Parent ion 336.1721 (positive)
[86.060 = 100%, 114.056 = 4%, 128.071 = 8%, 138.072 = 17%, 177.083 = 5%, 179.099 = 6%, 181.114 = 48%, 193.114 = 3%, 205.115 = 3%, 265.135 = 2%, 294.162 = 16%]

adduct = [M+H]+
formula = C17H22FN3O3
smiles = CC(=O)N1CCOC(C(=O)N2CCN(c3cccc(F)c3)CC2)C1
name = 1-{2-[4-(3-fluorophenyl)piperazine-1-carbonyl]morpholin-4-yl}ethan-1-one
instrument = Bruker timsTOF Pro 2
collision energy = 40 eV
ccs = 173.7
